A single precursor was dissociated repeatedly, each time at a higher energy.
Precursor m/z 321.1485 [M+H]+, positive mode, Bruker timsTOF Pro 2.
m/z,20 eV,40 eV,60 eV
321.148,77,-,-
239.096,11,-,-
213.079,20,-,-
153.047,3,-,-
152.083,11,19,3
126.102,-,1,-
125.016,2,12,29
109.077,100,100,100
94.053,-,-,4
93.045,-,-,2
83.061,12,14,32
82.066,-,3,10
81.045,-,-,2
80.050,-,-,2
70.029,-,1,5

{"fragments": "239.096 C12H16ClN2O+, 213.079 C10H14ClN2O+, 152.083 C7H10N3O+, 125.016 C7H6Cl+, 109.077 C6H9N2+, 83.061 C4H7N2+", "formula": "C16H21ClN4O", "name": "1-[1-(2-chlorophenyl)propan-2-yl]-3-[1-(1-methyl-1H-pyrazol-4-yl)ethyl]urea", "smiles": "CC(Cc1ccccc1Cl)NC(=O)NC(C)c1cnn(C)c1"}
